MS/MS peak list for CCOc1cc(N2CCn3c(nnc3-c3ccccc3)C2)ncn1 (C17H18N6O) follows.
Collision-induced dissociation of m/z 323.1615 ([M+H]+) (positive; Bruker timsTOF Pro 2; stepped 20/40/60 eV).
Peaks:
{"msms": {"323.162": [100, "C17H19N6O+"], "104.050": 63, "158.072": [24, "C9H8N3+"], "166.098": [17, "C8H12N3O+"], "138.067": [15, "C6H8N3O+"], "295.131": [7, "C15H15N6O+"], "77.039": [5, "C6H5+"], "94.029": [3, "C5H4NO+"]}}
